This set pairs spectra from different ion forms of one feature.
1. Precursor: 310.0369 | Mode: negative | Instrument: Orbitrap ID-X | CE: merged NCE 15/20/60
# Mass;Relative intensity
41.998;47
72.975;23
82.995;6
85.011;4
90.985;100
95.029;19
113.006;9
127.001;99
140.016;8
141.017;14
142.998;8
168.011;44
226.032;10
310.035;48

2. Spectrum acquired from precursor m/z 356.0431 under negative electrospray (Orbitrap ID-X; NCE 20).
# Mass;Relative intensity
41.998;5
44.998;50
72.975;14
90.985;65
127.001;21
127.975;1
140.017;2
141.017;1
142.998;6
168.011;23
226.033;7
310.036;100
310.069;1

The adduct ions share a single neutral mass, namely 311.0442 from 310.0369 as [M-H]-; 311.0449 from 356.0431 as [M+HCOO]-.
{"formula": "C14H14FNO2S2", "fragments": "from the [M+HCOO]- precursor, 41.998 CNO-", "smiles": "c1(F)ccc(SCC(=O)NCC(O)c2ccsc2)cc1"}
